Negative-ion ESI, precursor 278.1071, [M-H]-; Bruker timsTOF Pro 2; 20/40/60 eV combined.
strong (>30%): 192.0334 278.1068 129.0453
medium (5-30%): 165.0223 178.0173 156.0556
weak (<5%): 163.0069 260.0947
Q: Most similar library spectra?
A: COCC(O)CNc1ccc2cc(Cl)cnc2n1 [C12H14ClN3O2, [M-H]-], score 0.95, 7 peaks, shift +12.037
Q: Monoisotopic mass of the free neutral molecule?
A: 279.1138
Q: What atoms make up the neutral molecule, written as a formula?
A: C14H18ClN3O
Q: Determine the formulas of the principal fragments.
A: 192.0334 C9H7ClN3-; 165.0223 C8H6ClN2-; 129.0453 C8H5N2-
Q: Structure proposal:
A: CC(C)C(C)(O)CNc1ccc2cc(Cl)cnc2n1
Q: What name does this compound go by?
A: 1-[(6-chloro-1,8-naphthyridin-2-yl)amino]-2,3-dimethylbutan-2-ol
